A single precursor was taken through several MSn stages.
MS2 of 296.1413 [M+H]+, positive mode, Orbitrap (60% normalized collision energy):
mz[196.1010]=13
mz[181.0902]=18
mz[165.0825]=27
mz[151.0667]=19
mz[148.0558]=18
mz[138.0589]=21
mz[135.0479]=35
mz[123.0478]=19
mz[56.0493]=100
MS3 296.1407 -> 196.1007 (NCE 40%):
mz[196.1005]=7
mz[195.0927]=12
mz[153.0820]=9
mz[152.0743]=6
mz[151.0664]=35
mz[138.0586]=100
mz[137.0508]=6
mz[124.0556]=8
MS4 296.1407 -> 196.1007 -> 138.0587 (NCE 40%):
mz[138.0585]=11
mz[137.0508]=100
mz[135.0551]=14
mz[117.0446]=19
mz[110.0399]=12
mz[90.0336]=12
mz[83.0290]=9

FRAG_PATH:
C14H19FN3O3+ -(C4H6NO2)-> C10H13FN2O+ -(C3H6O)-> C7H7FN2+
Q: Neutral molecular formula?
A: C14H18FN3O3
Q: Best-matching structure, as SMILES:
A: NCC1CN(c2ccc(N3CCOCC3)c(F)c2)C(=O)O1
